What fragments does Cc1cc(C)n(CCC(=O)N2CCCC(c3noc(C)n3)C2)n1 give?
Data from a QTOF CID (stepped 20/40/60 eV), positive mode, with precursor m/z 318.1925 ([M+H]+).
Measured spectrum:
97.076	67	C5H9N2+
109.076	9	C6H9N2+
126.103	38	C6H12N3+
139.087	2	C7H11N2O+
151.087	100	C8H11N2O+
168.114	28	C8H14N3O+
180.114	14	C9H14N3O+
222.125	22	C11H16N3O2+
318.193	16	C16H24N5O2+
Collision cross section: 173.6
